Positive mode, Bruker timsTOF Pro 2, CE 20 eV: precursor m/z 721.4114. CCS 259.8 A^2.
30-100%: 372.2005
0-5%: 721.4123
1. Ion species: [2M+Na]+
2. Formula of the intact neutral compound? C17H27N5O3
